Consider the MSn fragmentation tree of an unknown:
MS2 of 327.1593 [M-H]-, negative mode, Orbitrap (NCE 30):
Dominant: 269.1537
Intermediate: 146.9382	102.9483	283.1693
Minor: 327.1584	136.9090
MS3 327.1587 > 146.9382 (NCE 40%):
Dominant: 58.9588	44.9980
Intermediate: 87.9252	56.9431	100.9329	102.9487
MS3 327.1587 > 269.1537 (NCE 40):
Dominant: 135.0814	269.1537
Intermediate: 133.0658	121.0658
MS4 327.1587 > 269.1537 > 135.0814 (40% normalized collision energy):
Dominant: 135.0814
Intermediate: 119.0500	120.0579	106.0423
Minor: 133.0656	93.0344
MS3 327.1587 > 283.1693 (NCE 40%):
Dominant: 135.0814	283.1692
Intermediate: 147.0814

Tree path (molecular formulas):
C20H23O4- -(C2H2O2)-> C18H21O2- -(C9H10O)-> C9H11O-
C20H23O4- -(CO2)-> C19H23O2-
Formula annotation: C20H24O4. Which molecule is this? Sobetirome. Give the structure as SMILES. Cc1cc(OCC(=O)O)cc(C)c1Cc1ccc(O)c(C(C)C)c1.
